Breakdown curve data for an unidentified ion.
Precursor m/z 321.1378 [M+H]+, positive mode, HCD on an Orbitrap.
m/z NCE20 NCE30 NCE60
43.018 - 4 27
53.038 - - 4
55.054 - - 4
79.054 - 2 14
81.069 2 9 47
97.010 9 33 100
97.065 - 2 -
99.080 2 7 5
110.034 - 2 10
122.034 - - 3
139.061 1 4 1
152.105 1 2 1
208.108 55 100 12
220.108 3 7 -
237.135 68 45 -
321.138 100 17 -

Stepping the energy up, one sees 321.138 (C15H21N4O2S+) lose its lead to 97.010 (C5H5S+).
{"fragments": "237.135 C11H17N4O2+, 208.108 C10H14N3O2+, 97.010 C5H5S+, 81.069 C6H9+, 79.054 C6H7+, 43.018 C2H3O+", "formula": "C15H20N4O2S", "smiles": "c1nn(CC2CCCCO2)cc1NC(=O)NCc1cccs1"}
